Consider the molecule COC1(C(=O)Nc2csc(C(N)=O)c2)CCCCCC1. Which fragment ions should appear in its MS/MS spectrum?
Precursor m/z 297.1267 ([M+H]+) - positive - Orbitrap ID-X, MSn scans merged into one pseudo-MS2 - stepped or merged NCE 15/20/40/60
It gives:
55.054 ... 13 C4H7+
67.042 ... 15 C4H5N+
67.054 ... 42 C5H7+
95.085 ... 100 C7H11+
100.021 ... 22 C4H6NS+
123.080 ... 38 C8H11O+
143.027 ... 30 C5H7N2OS+
265.101 ... 61 C13H17N2O2S+
